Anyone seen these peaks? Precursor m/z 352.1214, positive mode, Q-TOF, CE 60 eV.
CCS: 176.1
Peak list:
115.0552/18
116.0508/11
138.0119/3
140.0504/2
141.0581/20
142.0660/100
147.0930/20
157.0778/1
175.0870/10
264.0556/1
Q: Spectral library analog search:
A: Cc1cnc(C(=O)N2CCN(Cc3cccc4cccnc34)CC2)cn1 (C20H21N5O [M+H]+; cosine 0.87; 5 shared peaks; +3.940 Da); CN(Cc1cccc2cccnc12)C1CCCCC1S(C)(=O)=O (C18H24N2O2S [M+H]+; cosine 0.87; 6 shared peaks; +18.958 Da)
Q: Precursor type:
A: [M+H]+
Q: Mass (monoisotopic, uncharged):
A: 351.1138
Q: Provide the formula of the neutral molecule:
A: C20H18ClN3O
Q: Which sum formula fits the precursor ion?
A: C20H19ClN3O+
Q: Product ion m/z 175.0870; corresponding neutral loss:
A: C10H8ClN
Q: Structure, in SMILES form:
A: O=C1NCCN(Cc2cccc3cccnc23)C1c1ccccc1Cl
